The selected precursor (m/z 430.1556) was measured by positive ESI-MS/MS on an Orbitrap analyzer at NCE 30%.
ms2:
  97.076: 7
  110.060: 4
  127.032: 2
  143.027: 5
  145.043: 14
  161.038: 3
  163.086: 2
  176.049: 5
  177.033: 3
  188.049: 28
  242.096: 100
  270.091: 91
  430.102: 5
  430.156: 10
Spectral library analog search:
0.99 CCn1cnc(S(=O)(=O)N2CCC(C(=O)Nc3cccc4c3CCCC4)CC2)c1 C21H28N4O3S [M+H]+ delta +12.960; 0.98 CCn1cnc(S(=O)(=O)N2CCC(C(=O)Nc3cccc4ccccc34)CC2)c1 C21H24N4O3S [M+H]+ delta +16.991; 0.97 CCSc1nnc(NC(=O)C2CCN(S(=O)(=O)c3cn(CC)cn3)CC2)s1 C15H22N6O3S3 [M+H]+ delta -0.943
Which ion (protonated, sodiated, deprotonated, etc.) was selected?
[M+H]+
Candidate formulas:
C26H24NO3P (-2.5 ppm), C14H22F3N5O7 (+2.8 ppm), C20H23N5O4S (+2.9 ppm), C16H27F3N3O3PS (+4.8 ppm); 90 CHNOPSFCl formulas within 5 ppm
What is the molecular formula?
C20H23N5O4S
Give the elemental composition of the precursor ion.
C20H24N5O4S+
What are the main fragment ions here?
270.091 C11H16N3O3S+, 242.096 C10H16N3O2S+, 188.049 C6H10N3O2S+
Which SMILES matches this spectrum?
CCn1cnc(S(=O)(=O)N2CCC(C(=O)Nc3cccc(-c4ccno4)c3)CC2)c1
Name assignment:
1-[(1-ETHYL-1H-IMIDAZOL-4-YL)SULFONYL]-N-[3-(1,2-OXAZOL-5-YL)PHENYL]PIPERIDINE-4-CARBOXAMIDE
